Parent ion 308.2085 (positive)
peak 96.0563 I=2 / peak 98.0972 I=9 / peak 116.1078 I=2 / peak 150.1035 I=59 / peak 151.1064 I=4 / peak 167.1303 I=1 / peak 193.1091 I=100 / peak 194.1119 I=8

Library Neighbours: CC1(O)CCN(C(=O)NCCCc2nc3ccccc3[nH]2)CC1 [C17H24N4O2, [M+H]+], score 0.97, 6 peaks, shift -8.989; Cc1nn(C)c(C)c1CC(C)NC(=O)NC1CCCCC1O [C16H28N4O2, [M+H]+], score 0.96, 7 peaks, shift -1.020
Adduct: [M+H]+
Formula: C15H25N5O2
Precursor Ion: C15H26N5O2+
Smiles: CC1(O)CCCN(C(=O)NCc2nnc3n2CCCCC3)C1
Instrument: Bruker timsTOF Pro 2
Collision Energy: 40 eV
Ccs: 173.1
